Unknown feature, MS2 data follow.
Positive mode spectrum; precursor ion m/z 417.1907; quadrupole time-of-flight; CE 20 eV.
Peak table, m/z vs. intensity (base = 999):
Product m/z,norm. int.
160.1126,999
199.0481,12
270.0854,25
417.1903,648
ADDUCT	[M+H]+
PRECURSOR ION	C22H24F3N4O+
FRAGMENTS	160.1126 C11H14N+
FORMULA	C22H23F3N4O
SMILES	CN(Cc1ccccc1N1CCCC1)C(=O)Cn1c(C(F)(F)F)nc2ccccc21
